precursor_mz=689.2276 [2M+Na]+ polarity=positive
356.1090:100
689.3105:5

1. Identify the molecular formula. C15H18F3NO4
2. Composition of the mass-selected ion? C30H36F6N2NaO8+
3. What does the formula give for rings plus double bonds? 6
4. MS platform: Bruker timsTOF Pro 2
5. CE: 40 eV
6. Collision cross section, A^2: 243.8
